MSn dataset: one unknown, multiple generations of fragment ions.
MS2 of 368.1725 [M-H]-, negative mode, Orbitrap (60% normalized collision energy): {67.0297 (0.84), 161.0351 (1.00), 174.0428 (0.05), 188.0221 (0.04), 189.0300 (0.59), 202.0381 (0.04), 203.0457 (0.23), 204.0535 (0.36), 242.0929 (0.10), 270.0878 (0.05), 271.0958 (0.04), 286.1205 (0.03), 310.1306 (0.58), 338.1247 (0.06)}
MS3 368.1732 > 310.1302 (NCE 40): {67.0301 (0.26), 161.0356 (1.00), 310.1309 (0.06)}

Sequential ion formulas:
C19H22N5O3- -(C3H6O)-> C16H16N5O2-
formula	C19H23N5O3
smiles	C(c1nc2cc(OC)c(OC)cc2c(=O)[nH]1)N1CCCC(n2ccnc2)C1
